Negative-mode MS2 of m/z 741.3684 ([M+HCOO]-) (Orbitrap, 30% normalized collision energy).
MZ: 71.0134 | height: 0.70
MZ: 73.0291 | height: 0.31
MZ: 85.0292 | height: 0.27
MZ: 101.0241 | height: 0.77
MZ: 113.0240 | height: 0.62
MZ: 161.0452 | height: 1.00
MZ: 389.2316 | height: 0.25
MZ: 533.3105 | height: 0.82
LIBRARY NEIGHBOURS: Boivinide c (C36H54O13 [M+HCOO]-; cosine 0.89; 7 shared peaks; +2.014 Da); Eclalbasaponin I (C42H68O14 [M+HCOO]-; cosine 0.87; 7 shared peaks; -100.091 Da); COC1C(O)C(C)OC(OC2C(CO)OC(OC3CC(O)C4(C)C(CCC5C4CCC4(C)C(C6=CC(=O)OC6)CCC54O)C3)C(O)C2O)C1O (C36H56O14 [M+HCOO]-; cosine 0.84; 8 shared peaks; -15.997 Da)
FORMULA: C36H56O13
FRAGMENTS: 533.3105 C30H45O8-, 161.0452 C6H9O5-, 113.0240 C5H5O3-, 101.0241 C4H5O3-, 71.0134 C3H3O2-
DIAGNOSTIC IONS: 113.0240 = hexuronic-acid or hexose ring fragment
CLASS: Lipids and lipid-like molecules > Steroids and steroid derivatives > Steroid lactones
NP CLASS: Terpenoids / Steroids / Cardenolides
SMILES: O1CC(C2CCC3(O)C4CCC5(O)CC(OC6CC(OC)C(OC7OC(CO)C(O)C(O)C7O)C(C)O6)CCC5(C)C4CCC23C)=CC1=O
NAME: Periplocin
REPORTED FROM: Periploca sepium, Periploca graeca and 1 more
